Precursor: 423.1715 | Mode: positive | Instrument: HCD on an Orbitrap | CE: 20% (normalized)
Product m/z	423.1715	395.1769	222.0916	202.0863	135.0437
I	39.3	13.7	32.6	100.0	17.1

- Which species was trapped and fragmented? [M+H-H2O]+
- Formula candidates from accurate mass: C17H33N2O7PS (+0.4 ppm), C19H28F4N2O3S (-2.0 ppm), C27H24N2O4 (+2.7 ppm); 101 CHNOPSFCl formulas within 5 ppm
- Elemental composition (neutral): C27H24N2O4
- Contained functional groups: lactam; alcohol; methoxy; benzene ring
- SMILES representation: c1(CN2C(=O)C(O)(c3ccc(C)cc3)c3ccccc32)nc(-c2ccc(OC)cc2)oc1C
